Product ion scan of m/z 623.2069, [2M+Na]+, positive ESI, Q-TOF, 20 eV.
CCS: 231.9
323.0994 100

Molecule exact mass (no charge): 300.1086
Identify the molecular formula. C14H15F3N2O2
